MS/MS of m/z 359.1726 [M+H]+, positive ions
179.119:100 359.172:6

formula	C18H22N4O4
fragments	179.119 C10H15N2O+
smiles	COCCn1cc2c(n1)C(NC(=O)c1ccc(C(=O)O)c(C)n1)CCC2
instrument	Bruker timsTOF Pro 2
collision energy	20 eV
